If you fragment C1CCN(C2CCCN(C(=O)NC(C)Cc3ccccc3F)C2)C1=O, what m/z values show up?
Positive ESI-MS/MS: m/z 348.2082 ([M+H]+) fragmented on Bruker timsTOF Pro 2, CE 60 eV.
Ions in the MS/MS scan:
84.081/100 (C5H10N+)
109.045/14 (C7H6F+)
86.060/14 (C4H8NO+)
98.060/10 (C5H8NO+)
110.060/8 (C6H8NO+)
169.134/6 (C9H17N2O+)
82.066/5 (C5H8N+)
124.076/4 (C7H10NO+)
67.055/4 (C5H7+)
70.066/3 (C4H8N+)
69.034/3 (C4H5O+)
96.081/3 (C6H10N+)
195.113/2 (C10H15N2O2+)
151.123/2 (C9H15N2+)
